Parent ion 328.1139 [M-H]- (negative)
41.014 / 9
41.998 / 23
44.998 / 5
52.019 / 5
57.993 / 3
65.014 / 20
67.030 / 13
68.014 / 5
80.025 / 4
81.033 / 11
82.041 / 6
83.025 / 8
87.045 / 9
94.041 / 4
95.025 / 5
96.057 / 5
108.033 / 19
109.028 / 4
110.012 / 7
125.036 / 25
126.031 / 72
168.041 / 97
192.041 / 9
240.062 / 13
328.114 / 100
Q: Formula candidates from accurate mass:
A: C14H18ClF2N5 (-2.1 ppm), C9H21ClFN7OS (+3.3 ppm), C13H19N3O7 (-3.4 ppm); 26 CHNOPSFCl formulas within 5 ppm
Q: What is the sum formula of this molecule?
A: C13H19N3O7
Q: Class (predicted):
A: Nucleosides, nucleotides, and analogues / Pyrimidine nucleosides
Q: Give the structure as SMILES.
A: CC(C)C(=O)OCC1OC(n2ccc(NO)nc2=O)C(O)C1O
Q: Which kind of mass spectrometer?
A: Orbitrap ID-X, MSn scans merged into one pseudo-MS2
Q: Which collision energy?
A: NCE 20/30/40/60 merged
